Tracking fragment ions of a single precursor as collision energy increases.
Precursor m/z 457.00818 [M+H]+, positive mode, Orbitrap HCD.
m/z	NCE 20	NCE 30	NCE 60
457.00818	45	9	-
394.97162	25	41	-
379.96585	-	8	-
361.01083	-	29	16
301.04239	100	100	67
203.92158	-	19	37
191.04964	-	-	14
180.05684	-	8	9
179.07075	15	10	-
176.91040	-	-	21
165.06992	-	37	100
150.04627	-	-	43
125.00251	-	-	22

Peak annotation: 394.97162 C15H10BrClFN4O+; 203.92158 C6H4BrClN+. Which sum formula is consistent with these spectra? C17H15BrClFN4O3. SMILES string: Cn1cnc2c(F)c(Nc3ccc(Br)cc3Cl)c(C(=O)NOCCO)cc21. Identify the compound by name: Selumetinib.
